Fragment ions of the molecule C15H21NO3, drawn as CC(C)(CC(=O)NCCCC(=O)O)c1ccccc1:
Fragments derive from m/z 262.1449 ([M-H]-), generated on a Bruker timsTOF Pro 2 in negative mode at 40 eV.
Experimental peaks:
m/e: 77.0392 84.0455 102.0560 144.0590 159.0826 176.1085
Relative intensity: 5 6 100 3 8 4
ann: [C6H5-] [C4H6NO-] [C4H8NO2-] [C10H8O-] [C11H11O-] [C11H14NO-]
Collision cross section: 165.7
